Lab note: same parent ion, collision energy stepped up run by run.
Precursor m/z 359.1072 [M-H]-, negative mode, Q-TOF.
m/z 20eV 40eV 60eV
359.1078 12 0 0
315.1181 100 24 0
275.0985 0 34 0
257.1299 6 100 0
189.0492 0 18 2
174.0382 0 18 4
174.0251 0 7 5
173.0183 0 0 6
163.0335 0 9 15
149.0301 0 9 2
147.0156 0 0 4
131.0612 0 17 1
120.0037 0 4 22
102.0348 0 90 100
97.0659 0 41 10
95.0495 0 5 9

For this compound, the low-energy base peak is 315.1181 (C17H19N2O2S-) and the high-energy base peak is 102.0348 (C7H4N-).
formula: C18H20N2O4S
smiles: O=C(O)c1csc(-c2cccc(CNC(=O)C3(O)CCCCC3)c2)n1
